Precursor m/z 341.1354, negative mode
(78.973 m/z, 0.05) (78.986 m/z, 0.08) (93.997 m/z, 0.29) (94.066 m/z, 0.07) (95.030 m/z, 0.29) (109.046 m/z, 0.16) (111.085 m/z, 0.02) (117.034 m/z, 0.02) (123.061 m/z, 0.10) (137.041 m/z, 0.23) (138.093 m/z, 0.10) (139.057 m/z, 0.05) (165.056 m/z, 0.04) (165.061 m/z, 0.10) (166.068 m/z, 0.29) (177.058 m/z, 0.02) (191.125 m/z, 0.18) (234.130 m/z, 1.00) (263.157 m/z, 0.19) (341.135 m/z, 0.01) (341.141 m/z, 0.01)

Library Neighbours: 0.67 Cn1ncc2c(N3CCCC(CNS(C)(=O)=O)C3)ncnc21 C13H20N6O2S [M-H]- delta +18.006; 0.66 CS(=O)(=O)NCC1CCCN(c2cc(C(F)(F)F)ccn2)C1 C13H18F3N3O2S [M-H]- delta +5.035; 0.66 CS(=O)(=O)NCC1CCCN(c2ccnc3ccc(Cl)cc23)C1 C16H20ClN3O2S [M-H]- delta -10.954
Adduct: [M-H]-
Candidate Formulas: C16H23FN2O3S (+3.9 ppm), C13H28Cl2N4S (+4.4 ppm), C19H19F5 (+5.8 ppm), C15H23ClN4O3 (-9.3 ppm); 63 CHNOPSFCl formulas within 10 ppm
Formula: C16H23FN2O3S
Fragments: 263.157 C15H20FN2O-, 234.130 C14H17FNO-, 166.068 C9H9FNO-, 137.041 C8H6FO-, 123.061 C8H8F-, 109.046 C7H6F-, 95.030 C6H4F-, 93.997 CH4NO2S-
Groups: amide; sulfonamide; benzene ring; aryl fluoride
Smiles: CS(=O)(=O)NCCC(=O)NC(c1ccc(F)cc1)C1CCCC1
Name: N-[cyclopentyl(4-fluorophenyl)methyl]-3-methanesulfonamidopropanamide
Instrument: Bruker timsTOF Pro 2
Collision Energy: 40 eV
Ccs: 188.3
